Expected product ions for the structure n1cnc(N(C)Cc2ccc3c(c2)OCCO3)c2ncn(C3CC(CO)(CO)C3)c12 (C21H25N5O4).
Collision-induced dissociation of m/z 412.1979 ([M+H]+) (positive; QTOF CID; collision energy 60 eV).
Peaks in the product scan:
77.040 7
91.056 4
93.071 4
103.055 2
105.035 6
121.066 11
123.045 18
131.050 4
149.060 100
162.078 5
